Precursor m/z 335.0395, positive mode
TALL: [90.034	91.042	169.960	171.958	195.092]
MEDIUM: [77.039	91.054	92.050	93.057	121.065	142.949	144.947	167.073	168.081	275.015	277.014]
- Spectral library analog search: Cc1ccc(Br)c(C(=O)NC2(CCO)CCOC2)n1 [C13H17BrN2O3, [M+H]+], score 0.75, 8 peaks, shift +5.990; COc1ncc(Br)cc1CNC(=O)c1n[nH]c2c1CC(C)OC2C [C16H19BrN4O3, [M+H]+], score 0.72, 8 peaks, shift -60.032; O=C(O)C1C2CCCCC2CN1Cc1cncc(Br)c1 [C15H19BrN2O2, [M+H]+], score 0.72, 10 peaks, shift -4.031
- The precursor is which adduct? [M+H]+
- Molecule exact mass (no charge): 334.0317
- Provide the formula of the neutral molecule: C15H15BrN2O2
- Which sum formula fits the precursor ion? C15H16BrN2O2+
- Major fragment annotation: 195.092 C13H11N2+, 169.960 C6H5BrN+, 91.054 C7H7+, 91.042 C6H5N+, 90.034 C6H4N+
- DBE: 9
- SMILES: c1ccccc1C(OC)C(=O)Nc1ncc(C)cc1Br
- Instrument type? Bruker timsTOF Pro 2
- Energy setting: 60 eV
- CCS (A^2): 167.4
